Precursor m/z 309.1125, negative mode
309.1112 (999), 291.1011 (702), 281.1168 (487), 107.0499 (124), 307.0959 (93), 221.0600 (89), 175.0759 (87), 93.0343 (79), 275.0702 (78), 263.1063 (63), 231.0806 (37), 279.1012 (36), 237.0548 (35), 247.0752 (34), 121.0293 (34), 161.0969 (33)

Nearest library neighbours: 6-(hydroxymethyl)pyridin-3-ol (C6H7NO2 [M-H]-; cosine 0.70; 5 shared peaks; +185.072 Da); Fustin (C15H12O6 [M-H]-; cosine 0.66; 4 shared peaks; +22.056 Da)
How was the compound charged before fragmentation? [M-H]-
Formula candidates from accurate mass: C11H22N2O6S (-0.3 ppm), C14H27ClOS2 (+1.9 ppm), C19H18O4 (-2.4 ppm), C12H20F6S (+2.5 ppm); 23 CHNOPSFCl formulas within 5 ppm
Assigned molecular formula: C19H18O4
Deduce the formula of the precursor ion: C19H17O4-
Major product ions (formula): 291.1011 C19H15O3-; 281.1168 C18H17O3-; 275.0702 C18H11O3-; 263.1063 C18H15O2-; 221.0600 C15H9O2-; 175.0759 C11H11O2-; 107.0499 C7H7O-; 93.0343 C6H5O-
Name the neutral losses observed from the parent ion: H2O (water) to 291.1011; CO (carbon monoxide) to 281.1168
How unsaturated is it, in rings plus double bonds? 11
Structure, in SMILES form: CC1Cc2ccc3c(c2C(O)C1)C(=O)c1cccc(O)c1C3O
Instrument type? Orbitrap ID-X
CE: stepped or merged NCE 20/30/60
